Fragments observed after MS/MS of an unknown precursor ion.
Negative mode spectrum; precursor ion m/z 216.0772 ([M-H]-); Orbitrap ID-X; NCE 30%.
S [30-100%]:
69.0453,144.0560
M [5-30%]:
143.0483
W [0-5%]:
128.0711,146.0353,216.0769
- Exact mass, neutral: 217.0851
- Any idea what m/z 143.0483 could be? C8H5N3-
- Write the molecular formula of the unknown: C11H11N3O2
- Total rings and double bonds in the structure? 8
- Best-matching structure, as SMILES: CCn1cnnc1-c1ccc(C(=O)O)cc1
